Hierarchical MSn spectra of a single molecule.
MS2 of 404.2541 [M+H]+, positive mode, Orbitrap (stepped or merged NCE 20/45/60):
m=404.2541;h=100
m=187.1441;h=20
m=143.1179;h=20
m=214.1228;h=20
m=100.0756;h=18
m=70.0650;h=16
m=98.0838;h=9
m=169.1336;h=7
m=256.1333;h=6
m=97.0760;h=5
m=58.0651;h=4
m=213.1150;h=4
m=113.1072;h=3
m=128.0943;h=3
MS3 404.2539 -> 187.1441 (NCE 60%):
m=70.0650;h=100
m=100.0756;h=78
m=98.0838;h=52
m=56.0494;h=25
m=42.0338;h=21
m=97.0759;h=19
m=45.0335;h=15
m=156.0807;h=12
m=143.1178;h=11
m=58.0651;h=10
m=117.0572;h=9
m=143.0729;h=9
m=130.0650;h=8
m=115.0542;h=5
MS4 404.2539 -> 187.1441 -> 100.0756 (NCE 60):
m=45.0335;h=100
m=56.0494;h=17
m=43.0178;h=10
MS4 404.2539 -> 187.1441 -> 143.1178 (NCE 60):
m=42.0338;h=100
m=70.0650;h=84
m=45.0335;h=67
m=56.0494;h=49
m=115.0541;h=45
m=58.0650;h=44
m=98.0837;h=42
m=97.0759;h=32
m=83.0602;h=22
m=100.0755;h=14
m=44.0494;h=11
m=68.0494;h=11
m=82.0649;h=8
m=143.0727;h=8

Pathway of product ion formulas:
C22H34N3O4+ -(C13H15NO2)-> C9H19N2O2+ -(C4H9NO)-> C5H10NO+
C22H34N3O4+ -(C13H15NO2)-> C9H19N2O2+ -(C2H4O)-> C7H15N2O+
Formula	C22H33N3O4
Smiles	CCn1c(C)c(C(C)=O)c2cc(OCC(O)CN3CCN(CCO)CC3)ccc21
